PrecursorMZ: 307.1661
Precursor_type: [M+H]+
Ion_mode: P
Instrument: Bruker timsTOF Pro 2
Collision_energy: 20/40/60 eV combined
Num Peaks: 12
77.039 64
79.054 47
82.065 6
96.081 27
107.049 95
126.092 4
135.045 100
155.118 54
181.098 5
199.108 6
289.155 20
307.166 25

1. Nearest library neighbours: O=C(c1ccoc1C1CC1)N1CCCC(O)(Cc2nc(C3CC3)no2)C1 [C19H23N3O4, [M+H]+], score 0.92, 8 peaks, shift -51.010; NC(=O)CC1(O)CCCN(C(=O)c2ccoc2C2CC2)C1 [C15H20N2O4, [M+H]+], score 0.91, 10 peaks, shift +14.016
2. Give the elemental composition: C16H22N2O4
3. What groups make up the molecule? amide; alcohol; piperidine; furan
4. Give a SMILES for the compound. CNC(=O)CC1(O)CCCN(C(=O)c2ccoc2C2CC2)C1
